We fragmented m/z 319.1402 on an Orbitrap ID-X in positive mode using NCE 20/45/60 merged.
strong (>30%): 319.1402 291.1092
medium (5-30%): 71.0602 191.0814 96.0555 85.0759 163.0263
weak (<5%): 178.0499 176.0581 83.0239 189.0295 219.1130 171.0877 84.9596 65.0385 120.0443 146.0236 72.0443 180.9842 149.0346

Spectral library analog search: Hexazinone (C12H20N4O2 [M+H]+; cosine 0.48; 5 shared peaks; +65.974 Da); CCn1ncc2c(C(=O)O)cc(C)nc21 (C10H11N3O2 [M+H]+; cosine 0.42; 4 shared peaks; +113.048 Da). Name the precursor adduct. [M+H]+. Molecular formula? C15H18N4O4. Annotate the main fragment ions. 291.1092 C13H15N4O4+. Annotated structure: CN(C)c1nc(OC)nc(Oc2ccc(C(=O)OCC)cc2)n1.
